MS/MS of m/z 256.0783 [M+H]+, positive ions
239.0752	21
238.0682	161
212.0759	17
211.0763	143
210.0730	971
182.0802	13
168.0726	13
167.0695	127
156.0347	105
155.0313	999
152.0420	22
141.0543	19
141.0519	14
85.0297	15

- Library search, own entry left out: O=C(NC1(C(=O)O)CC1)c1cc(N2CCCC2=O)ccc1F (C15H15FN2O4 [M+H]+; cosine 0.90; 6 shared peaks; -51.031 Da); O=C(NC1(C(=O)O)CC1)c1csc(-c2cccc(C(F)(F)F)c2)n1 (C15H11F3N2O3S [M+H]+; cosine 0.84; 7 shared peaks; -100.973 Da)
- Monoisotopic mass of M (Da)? 255.0707
- Determine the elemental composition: C12H11F2NO3
- Fragment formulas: 238.0682 C12H10F2NO2+; 210.0730 C11H10F2NO+; 155.0313 C8H5F2O+
- Structure, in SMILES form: Cc1cc(F)c(C(=O)NC2(C(=O)O)CC2)cc1F
- MS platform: Bruker timsTOF Pro 2
- Which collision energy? 20 eV
- Collision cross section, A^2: 149.8
